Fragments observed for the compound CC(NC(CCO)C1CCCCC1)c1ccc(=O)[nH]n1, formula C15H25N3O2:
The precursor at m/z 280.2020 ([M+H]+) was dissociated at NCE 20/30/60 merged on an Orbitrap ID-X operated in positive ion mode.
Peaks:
strong (>30%): 81.0696 [C6H9+] 123.0551 [C6H7N2O+] 140.0818 [C6H10N3O+] 158.1539 [C9H20NO+] 280.2020 [C15H26N3O2+]
medium (5-30%): 44.0494 [C2H6N+] 67.0540 [C5H7+] 79.0539 [C6H7+] 80.0127 [C4H2NO+] 95.0853 [C7H11+] 123.1167 [C9H15+] 184.1696 [C11H22NO+]
